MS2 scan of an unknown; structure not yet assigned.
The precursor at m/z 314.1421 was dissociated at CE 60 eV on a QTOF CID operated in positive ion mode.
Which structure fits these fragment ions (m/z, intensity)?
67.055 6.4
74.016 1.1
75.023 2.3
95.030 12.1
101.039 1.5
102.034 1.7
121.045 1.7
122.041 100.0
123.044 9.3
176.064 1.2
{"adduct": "[M+H]+", "neutral_mass": "313.1339", "formula": "C16H16FN5O", "smiles": "N#CC1(C(=O)NCc2nc(-c3ccc(F)cc3)n[nH]2)CCCC1"}
